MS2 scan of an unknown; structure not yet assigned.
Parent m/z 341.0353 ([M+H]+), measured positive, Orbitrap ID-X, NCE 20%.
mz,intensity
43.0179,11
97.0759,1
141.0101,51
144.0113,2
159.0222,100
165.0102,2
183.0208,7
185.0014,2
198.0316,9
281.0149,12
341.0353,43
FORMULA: C14H13ClN2O4S
GROUPS: carboxylic acid; sulfonamide; benzene ring; pyridine; aryl chloride
SMILES: c1(C(CC(=O)O)NS(=O)(=O)c2cccnc2)cccc(Cl)c1
